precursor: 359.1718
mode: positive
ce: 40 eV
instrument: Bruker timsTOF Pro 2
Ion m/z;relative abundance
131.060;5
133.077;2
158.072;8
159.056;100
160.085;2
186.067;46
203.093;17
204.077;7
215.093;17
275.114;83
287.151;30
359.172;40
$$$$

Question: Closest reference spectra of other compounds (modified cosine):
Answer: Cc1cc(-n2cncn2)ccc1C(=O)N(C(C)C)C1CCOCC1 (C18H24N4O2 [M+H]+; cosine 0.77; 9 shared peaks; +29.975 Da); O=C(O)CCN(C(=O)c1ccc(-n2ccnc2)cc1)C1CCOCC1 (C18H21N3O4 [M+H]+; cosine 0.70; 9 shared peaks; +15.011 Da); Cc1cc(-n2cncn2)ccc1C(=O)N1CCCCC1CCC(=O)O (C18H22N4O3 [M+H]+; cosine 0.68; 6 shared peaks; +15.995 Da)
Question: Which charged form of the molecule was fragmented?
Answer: [M+H]+
Question: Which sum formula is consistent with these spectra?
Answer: C18H22N4O4
Question: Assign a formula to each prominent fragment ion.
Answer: 287.151 C15H19N4O2+, 275.114 C13H15N4O3+, 186.067 C10H8N3O+
Question: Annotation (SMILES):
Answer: Cc1cc(-n2cncn2)ccc1C(=O)N(CCC(=O)O)C1CCOCC1
